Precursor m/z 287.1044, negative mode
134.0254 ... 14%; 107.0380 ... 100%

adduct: [M-H]-
candidate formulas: C15H16N2O4 (+2.3 ppm), C12H23ClF2OS (-3.3 ppm), C12H20ClF3O2 (+4.5 ppm); 38 CHNOPSFCl formulas within 10 ppm
formula: C15H16N2O4
smiles: COc1ccccc1NC(=O)CCNC(=O)c1ccoc1
instrument: Bruker timsTOF Pro 2
collision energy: 60 eV
ccs: 166.3
